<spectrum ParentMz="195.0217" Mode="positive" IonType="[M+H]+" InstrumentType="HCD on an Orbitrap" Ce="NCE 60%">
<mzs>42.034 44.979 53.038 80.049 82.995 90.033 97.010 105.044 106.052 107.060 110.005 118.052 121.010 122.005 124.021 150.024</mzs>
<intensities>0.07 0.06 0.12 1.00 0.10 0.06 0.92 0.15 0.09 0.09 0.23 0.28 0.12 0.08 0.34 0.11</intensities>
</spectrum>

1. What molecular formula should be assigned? C8H6N2O2S
2. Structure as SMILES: O=C(O)c1ccc(-c2ccn[nH]2)s1
